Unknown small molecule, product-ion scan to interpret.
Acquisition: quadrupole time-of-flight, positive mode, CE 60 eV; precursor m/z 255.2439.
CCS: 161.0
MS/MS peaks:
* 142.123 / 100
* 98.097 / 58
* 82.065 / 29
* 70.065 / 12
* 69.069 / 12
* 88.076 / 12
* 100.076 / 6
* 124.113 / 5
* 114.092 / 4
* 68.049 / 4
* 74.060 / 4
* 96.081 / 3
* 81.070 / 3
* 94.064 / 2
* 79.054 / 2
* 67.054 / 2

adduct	[M+H]+
formula	C15H30N2O
smiles	OCCN1CCC(CNC2CCCCCC2)CC1
